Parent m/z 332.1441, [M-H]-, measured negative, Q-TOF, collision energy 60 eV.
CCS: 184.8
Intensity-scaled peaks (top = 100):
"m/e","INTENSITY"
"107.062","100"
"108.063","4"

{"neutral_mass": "333.1511", "precursor_ion": "C17H22N3O2S-", "fragments": "107.062 C6H7N2-", "formula": "C17H23N3O2S", "rdbe": "8", "groups": "sulfonamide, benzene ring", "name": "4-(2-methylpropyl)-N-[2-(3-methylpyrazin-2-yl)ethyl]benzene-1-sulfonamide", "smiles": "Cc1nccnc1CCNS(=O)(=O)c1ccc(CC(C)C)cc1"}
